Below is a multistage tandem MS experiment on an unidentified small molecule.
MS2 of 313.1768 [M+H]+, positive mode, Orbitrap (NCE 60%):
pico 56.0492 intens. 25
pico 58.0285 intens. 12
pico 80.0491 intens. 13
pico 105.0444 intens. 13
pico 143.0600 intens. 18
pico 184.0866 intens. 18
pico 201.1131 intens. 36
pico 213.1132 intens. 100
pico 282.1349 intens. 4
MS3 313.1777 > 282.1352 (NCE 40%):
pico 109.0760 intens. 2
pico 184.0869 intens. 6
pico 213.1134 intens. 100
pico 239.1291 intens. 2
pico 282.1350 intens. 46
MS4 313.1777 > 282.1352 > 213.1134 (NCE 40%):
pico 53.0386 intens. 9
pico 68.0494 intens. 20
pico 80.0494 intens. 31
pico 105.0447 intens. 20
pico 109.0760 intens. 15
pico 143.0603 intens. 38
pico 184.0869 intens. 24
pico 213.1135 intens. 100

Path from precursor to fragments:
C16H21N6O+ -(CH5N)-> C15H16N5O+ -(C3H3NO)-> C12H13N4+
Q: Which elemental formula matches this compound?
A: C16H20N6O
Q: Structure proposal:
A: c1cnccc1-c1nc(C)c(C)c(N2CC(NC(=O)NC)C2)n1
